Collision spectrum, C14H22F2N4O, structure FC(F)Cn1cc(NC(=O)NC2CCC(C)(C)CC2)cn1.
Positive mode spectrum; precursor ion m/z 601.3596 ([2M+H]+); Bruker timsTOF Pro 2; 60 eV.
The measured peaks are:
strong (>30%): 148.069 [C5H8F2N3+] 191.074 [C6H9F2N4O+] 301.184 [C14H23F2N4O+]
weak (<5%): 111.118 [C8H15+] 121.058 146.053 [C5H6F2N3+]
Ion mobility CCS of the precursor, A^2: 258.7
